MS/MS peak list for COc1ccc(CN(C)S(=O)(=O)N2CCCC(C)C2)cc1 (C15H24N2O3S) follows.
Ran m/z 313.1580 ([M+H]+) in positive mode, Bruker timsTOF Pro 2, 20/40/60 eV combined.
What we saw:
> 30 %: 121.0652 [C8H9O+]. 5–30 %: 77.0386 [C6H5+], 91.0545 [C7H7+]. ≤ 5 %: 78.0462 [C6H6+], 205.1007 [C8H17N2O2S+].
Ion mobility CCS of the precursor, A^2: 162.2
